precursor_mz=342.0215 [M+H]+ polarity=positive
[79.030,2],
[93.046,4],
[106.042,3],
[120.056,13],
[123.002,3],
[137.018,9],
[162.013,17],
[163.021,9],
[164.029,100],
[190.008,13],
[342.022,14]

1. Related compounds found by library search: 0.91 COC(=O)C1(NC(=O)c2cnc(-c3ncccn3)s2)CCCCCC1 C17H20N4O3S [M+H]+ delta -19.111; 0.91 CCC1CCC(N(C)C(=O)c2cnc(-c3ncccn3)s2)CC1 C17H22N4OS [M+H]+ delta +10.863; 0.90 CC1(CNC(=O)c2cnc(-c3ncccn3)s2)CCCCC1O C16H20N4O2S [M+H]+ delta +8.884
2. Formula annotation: C15H8ClN5OS
3. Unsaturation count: 14
4. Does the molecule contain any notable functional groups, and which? amide, nitrile, benzene ring, thiazole, pyrimidine, aryl chloride
5. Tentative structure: c1ccnc(-c2ncc(C(=O)Nc3ccc(C#N)c(Cl)c3)s2)n1
6. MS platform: Bruker timsTOF Pro 2
7. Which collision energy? 40 eV
8. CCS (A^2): 181.9
